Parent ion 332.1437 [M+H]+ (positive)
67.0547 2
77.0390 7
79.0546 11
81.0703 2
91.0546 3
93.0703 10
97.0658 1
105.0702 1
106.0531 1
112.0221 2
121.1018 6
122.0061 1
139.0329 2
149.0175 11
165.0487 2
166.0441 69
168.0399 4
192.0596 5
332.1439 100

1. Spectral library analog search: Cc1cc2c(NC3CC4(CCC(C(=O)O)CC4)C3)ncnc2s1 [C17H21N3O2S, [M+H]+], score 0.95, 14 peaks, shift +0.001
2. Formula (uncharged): C17H21N3O2S
3. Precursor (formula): C17H22N3O2S+
4. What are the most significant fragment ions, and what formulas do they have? 166.0441 C7H8N3S+, 149.0175 C7H5N2S+, 79.0546 C6H7+
5. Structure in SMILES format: Cc1csc2ncnc(NC3CC4(CCC(C(=O)O)CC4)C3)c12
6. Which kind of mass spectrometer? Bruker timsTOF Pro 2
7. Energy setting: 20/40/60 eV combined
8. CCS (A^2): 187.9
